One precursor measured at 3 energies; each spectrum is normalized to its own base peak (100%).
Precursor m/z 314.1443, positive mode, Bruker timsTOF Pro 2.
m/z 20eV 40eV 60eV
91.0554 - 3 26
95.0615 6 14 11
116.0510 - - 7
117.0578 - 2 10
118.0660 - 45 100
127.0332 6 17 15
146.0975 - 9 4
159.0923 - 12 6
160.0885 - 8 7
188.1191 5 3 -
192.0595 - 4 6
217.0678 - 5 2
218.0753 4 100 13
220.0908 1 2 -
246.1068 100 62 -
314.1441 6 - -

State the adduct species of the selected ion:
[M+H]+
What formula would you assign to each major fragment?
246.1068 C13H16N3S+; 218.0753 C11H12N3S+; 127.0332 C5H7N2S+; 95.0615 C5H7N2+; 91.0554 C7H7+
Which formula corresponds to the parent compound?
C16H19N5S
Suggested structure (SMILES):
CCn1c(SCCn2ccnc2)nnc1-c1ccc(C)cc1
